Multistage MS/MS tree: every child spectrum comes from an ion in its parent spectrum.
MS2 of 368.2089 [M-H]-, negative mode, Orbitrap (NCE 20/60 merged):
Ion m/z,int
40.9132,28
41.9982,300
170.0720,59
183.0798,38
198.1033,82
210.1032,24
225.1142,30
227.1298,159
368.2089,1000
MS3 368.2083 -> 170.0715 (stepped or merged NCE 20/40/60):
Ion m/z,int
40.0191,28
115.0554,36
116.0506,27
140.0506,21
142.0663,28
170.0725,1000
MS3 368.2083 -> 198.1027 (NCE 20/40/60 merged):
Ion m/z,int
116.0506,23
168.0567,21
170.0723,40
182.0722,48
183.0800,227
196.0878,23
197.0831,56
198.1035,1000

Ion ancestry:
C20H26N5O2- -(C10H18N2O2)-> C10H8N3-
C20H26N5O2- -(C8H14N2O2)-> C12H12N3-
FORMULA: C20H27N5O2
SMILES: CN(C(=O)N1CCC(c2nc(-c3ccccc3)n[nH]2)CC1)C1CCOCC1
